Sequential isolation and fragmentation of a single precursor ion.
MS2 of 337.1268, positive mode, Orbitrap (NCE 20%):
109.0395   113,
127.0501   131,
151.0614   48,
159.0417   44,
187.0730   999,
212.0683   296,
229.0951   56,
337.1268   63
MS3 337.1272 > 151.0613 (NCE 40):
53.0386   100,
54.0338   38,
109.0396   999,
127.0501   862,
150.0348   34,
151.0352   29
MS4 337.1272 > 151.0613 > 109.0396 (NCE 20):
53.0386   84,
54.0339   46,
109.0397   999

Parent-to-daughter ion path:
C16H16F3N4O+ -(C10H9F3)-> C6H7N4O+ -(CH2N2)-> C5H5N2O+
1. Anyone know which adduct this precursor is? [M+H]+
2. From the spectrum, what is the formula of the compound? C16H15F3N4O
3. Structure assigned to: 5-(5-methyl-1H-pyrazol-3-yl)-3-{2-[3-(trifluoromethyl)phenyl]propan-2-yl}-1,2,4-oxadiazole
4. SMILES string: Cc1cc(-c2nc(C(C)(C)c3cccc(C(F)(F)F)c3)no2)n[nH]1
